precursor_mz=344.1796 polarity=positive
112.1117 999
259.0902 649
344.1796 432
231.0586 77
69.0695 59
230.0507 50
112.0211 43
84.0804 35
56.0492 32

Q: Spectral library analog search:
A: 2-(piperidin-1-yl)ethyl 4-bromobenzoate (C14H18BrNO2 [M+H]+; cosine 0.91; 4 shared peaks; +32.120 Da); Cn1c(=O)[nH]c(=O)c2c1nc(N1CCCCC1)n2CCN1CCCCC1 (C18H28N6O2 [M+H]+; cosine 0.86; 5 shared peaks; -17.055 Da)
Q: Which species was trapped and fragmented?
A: [M+H]+
Q: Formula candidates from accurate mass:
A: C11H27ClFN7S (+0.6 ppm), C19H25N3OS (+1.4 ppm), C16H26FN3O2S (-1.9 ppm), C10H26ClN7O4 (-3.4 ppm); 19 CHNOPSFCl formulas within 5 ppm
Q: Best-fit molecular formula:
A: C19H25N3OS
Q: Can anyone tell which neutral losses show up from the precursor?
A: C5H11N (piperidine) to 259.0902
Q: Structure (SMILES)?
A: C1CCCCN1CCSc1ccc(-c2ccc(OCC)cc2)nn1
Q: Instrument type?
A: Orbitrap ID-X
Q: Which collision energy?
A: merged NCE 20/30/60
